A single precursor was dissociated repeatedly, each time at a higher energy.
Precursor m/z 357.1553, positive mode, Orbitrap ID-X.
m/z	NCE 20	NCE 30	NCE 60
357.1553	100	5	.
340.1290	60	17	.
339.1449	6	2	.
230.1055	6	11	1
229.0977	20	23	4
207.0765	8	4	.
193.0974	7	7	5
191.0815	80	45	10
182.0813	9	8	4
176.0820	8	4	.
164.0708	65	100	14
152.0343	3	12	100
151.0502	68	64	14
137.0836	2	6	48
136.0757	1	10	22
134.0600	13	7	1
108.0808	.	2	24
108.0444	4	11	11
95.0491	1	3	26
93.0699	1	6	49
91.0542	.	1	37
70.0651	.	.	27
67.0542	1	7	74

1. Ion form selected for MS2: [M+H]+
2. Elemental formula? C18H20N4O4
3. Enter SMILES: CC(C)c1cc(C(=O)N2CC3CC2C3c2ocnc2C(N)=O)cc(=O)[nH]1
4. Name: 5-{2-[2-hydroxy-6-(propan-2-yl)pyridine-4-carbonyl]-2-azabicyclo[2.1.1]hexan-5-yl}-1,3-oxazole-4-carboxamide
